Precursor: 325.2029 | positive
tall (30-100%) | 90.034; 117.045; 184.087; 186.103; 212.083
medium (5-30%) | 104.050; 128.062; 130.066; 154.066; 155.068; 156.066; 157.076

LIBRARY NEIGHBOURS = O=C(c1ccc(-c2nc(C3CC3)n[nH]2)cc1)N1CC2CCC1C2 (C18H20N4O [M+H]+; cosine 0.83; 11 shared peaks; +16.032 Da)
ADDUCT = [M+H]+
FORMULA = C19H24N4O
PRECURSOR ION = C19H25N4O+
GROUPS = amide, benzene ring
SMILES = CC(C)N(C(=O)c1ccc(-c2nc(C3CC3)n[nH]2)cc1)C1CCC1
INSTRUMENT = Bruker timsTOF Pro 2
COLLISION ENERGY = 60 eV
CCS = 187.8
